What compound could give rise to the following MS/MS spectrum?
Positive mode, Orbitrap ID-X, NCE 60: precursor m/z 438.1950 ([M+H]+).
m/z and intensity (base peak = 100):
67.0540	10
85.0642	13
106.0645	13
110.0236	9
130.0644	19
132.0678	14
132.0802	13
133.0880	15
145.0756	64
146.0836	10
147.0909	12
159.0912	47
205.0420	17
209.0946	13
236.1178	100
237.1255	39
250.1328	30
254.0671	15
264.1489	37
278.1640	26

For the [M+H]+ case the neutral comes to 438.1950 - 1.0073 = 437.1877 Da.
Taking C23H27N5O2S from the 74 candidates at 5 ppm (-1.9 ppm error, RDBE 13).
Fragment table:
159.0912 C10H11N2+, loss of C13H17N3O2S
147.0909 C9H11N2+, loss of C14H17N3O2S
146.0836 C9H10N2+, loss of C14H18N3O2S
145.0756 C9H9N2+, loss of C14H19N3O2S
132.0678 C8H8N2+, loss of C15H20N3O2S
130.0644 C9H8N+, loss of C14H20N4O2S
106.0645 C7H8N+, loss of C16H20N4O2S
Class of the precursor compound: Benzenoids > Benzene and substituted derivatives > Sulfanilides
The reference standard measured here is 1-ETHYL-N-{3-[2-(1-PROPYL-1H-1,3-BENZODIAZOL-2-YL)ETHYL]PHENYL}-1H-PYRAZOLE-4-SULFONAMIDE, C23H27N5O2S, c1ccc(CCc2nc3ccccc3n2CCC)cc1NS(=O)(=O)c1cnn(CC)c1.
